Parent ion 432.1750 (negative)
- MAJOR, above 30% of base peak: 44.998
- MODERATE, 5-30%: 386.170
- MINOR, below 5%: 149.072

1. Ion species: [M+HCOO]-
2. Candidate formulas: C16H21N9O3 (+0.2 ppm), C18H24F3N3O3 (-0.5 ppm), C16H35ClNO3PS (+1.1 ppm), C15H34ClN3O2S2 (-3.4 ppm), C13H28ClF2N7S (-4.0 ppm); 40 CHNOPSFCl formulas within 5 ppm
3. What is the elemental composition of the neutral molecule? C18H24F3N3O3
4. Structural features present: amide, tertiary amine, piperidine, furan, trifluoromethyl
5. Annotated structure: O=C(NC1CCN(C(=O)c2ccco2)CC1)C1CCCN(CC(F)(F)F)C1
6. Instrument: Orbitrap ID-X, MSn scans merged into one pseudo-MS2
7. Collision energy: NCE 15/20/40/60 merged
